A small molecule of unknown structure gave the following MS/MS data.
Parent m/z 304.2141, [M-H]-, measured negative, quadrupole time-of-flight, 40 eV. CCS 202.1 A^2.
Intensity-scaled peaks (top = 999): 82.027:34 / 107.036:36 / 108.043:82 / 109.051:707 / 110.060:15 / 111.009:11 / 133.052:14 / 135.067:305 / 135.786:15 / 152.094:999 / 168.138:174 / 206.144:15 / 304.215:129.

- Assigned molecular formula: C16H27N5O
- SMILES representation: CC1CC(C(=O)N2CCN(c3nc[nH]n3)CC2)CC(C)(C)C1
